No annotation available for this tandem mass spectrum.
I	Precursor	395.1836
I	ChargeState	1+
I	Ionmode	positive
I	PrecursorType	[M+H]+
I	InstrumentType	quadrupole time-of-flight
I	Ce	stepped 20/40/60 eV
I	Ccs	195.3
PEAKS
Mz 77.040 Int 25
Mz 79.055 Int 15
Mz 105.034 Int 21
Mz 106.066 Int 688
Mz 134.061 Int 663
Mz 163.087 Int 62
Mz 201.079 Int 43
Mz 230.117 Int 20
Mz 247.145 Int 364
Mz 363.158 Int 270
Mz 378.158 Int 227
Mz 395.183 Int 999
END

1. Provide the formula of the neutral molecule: C20H22N6O3
2. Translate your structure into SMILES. COC1(c2nc(-c3cnccn3)no2)CCN(Cc2ccc(C(N)=O)cc2)CC1
3. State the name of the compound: 4-({4-methoxy-4-[3-(pyrazin-2-yl)-1,2,4-oxadiazol-5-yl]piperidin-1-yl}methyl)benzamide
